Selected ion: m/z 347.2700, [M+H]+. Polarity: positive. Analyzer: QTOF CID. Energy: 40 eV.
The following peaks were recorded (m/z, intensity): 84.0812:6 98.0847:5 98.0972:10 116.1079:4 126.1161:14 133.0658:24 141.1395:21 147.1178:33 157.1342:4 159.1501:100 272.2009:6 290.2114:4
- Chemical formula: C21H34N2O2
- Canonical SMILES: c1(CCC(=O)N2CCN(CC(C)O)CC2C)ccc(C(C)(C)C)cc1
- Library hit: 3-(4-tert-butylphenyl)-1-[4-(2-hydroxypropyl)-2-methylpiperazin-1-yl]propan-1-one
